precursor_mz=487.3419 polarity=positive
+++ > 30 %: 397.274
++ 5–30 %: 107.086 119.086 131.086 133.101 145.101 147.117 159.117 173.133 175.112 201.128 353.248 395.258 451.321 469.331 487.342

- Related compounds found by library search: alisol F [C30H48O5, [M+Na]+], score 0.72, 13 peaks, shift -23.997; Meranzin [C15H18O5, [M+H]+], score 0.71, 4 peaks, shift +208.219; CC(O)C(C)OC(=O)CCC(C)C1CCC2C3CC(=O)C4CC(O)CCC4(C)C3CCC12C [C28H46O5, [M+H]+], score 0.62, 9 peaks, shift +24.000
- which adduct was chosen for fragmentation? [M+H]+
- Anyone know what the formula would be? C30H46O5
- Peak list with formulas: 469.331 C30H45O4+, 451.321 C30H43O3+, 397.274 C26H37O3+, 395.258 C26H35O3+, 201.128 C14H17O+, 173.133 C13H17+, 147.117 C11H15+, 119.086 C9H11+
- Which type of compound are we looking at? Lipids and lipid-like molecules > Prenol lipids > Triterpenoids
- Does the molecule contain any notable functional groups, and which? ketone; alcohol; steroid-type tetracycle
- Annotated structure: CC(CC(O)C(O)C(C)(C)O)C1=C2C=CC3C4(C)CCC(=O)C(C)(C)C4CCC3(C)C2(C)CC1=O
- Name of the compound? 11-Anhydro-16-oxoalisol A
- Instrument: Orbitrap ID-X
- Collision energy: merged NCE 20/30/60
